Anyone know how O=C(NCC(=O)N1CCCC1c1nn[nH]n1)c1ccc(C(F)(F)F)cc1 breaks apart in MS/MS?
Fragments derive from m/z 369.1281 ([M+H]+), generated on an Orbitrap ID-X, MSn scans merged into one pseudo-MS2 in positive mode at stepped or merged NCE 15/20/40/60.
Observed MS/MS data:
30-100% at m/z 140.0928 / 70.0650 / 173.0208.
5-30% at m/z 83.0603 / 71.0351 / 112.0869 / 54.0338 / 82.0651.
